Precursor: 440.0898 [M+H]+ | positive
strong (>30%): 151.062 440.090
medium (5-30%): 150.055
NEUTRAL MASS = 439.0838
FORMULA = C21H17N3O6S
FRAGMENTS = 151.062 C8H9NO2+; 150.055 C8H8NO2+
GROUPS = lactam; aniline nitrogen; sulfonamide; benzene ring; pyridine
SMILES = CN1C(=O)c2cc(S(=O)(=O)Nc3ccc4c(c3)OCCO4)ccc2Oc2cccnc21
INSTRUMENT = Orbitrap ID-X
COLLISION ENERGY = NCE 15
